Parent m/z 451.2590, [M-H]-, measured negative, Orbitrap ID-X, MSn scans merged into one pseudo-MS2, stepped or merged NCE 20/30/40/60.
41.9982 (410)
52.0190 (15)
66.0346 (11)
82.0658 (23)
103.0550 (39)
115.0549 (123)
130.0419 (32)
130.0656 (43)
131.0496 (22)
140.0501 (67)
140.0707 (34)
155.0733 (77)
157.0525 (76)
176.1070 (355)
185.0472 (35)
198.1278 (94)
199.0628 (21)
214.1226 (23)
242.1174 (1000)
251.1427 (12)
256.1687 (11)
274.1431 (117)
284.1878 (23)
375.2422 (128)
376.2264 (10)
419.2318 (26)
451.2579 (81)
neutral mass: 452.2675
formula: C27H36N2O4
fragments: 375.2422 C25H31N2O-, 242.1174 C15H16NO2-, 176.1070 C11H14NO-, 115.0549 C9H7-, 41.9982 CNO-
diagnostic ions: 41.9982 = cyanate
groups: ester; amide; methoxy; benzene ring
smiles: COC(=O)C(CC(C)C)NC(=O)C(Cc1ccccc1)NC(=O)c1ccc(C(C)(C)C)cc1
name: methyl N-((4-tert-butylphenyl)carbonyl)phenylalanylleucinate
